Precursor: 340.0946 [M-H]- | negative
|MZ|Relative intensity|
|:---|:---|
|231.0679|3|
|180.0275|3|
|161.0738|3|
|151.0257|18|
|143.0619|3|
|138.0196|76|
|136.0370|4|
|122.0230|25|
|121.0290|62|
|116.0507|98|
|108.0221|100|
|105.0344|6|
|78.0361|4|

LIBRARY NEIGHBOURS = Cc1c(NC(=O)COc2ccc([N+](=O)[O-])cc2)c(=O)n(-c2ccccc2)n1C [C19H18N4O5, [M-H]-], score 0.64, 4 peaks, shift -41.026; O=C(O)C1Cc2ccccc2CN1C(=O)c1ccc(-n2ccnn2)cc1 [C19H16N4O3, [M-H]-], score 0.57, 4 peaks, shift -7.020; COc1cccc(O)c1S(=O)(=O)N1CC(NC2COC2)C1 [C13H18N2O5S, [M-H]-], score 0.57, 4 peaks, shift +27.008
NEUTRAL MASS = 341.1012
FORMULA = C17H15N3O5
FRAGMENTS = 138.0196 C6H4NO3-, 121.0290 C7H5O2-, 116.0507 C8H6N-
GROUPS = amide; nitro; benzene ring
SMILES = [N+](=O)([O-])c1ccc(OCC(=O)N2c3ccccc3CC2C(N)=O)cc1
INSTRUMENT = Bruker timsTOF Pro 2
COLLISION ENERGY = 60 eV
CCS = 172.8
